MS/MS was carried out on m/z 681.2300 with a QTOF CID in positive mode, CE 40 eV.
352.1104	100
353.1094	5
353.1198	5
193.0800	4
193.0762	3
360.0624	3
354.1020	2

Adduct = [2M+Na]+
Neutral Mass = 329.1198
Formula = C17H19N3O2S
Fragments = 193.0800 C10H13N2S+
Smiles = CC(C)c1nc(CCNC(=O)Cc2noc3ccccc23)cs1
